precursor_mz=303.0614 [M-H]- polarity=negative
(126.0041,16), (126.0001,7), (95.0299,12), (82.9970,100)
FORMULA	C15H13FN2O2S
RDBE	10
SMILES	NC(=O)c1csc(C(=O)NC2CCc3ccc(F)cc32)c1
INSTRUMENT	Bruker timsTOF Pro 2
COLLISION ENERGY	60 eV
CCS	172.7
